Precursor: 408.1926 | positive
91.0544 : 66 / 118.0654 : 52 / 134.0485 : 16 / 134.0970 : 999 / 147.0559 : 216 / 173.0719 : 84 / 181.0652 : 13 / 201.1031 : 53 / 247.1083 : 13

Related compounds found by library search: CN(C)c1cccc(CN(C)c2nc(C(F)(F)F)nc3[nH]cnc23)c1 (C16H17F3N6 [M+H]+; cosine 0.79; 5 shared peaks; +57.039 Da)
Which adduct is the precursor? [M+H]+
Predicted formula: C23H25N3O4
Elemental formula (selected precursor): C23H26N3O4+
Which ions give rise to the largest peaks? 201.1031 C12H13N2O+, 173.0719 C10H9N2O+, 147.0559 C8H7N2O+, 134.0970 C9H12N+, 118.0654 C8H8N+, 91.0544 C7H7+
Identify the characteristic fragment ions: 91.0544 = benzyl/tropylium
Candidate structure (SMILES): CN(C)C(=O)C(OC(=O)C1CCN(c2nc3ccccc3o2)CC1)c1ccccc1
Instrument: Bruker timsTOF Pro 2
Which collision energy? 60 eV
CCS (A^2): 190.6
